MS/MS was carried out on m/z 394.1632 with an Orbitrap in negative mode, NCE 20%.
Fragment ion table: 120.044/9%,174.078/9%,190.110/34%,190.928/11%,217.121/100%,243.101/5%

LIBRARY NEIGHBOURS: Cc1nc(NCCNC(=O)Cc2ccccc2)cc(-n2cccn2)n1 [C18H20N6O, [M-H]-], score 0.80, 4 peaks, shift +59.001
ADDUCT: [M-H]-
CANDIDATE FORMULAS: C19H21N7O3 (-0.3 ppm), C21H24F3NO3 (-0.9 ppm), C16H27F6NOS (-3.2 ppm); 47 CHNOPSFCl formulas within 5 ppm
FORMULA: C19H21N7O3
FRAGMENTS: 217.121 C10H13N6-, 190.110 C9H12N5-, 120.044 C5H4N4-
NAME: N-(2,3-DIHYDRO-1,4-BENZODIOXIN-6-YL)-4-{3-METHYL-[1,2,4]TRIAZOLO[4,3-B]PYRIDAZIN-7-YL}PIPERAZINE-1-CARBOXAMIDE
SMILES: Cc1nnc2cc(N3CCN(C(=O)Nc4ccc5c(c4)OCCO5)CC3)cnn12
